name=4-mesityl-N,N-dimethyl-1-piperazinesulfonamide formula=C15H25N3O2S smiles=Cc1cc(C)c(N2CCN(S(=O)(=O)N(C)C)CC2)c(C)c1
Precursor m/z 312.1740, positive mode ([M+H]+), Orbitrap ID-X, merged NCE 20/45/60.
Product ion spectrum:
56.049 (4) (C3H6N+); 145.089 (3) (C10H11N+); 146.096 (3) (C10H12N+); 147.104 (4) (C10H13N+); 160.112 (5) (C11H14N+); 162.127 (100) (C11H16N+); 203.154 (7) (C13H19N2+); 204.162 (14) (C13H20N2+); 312.174 (64) (C15H26N3O2S+)
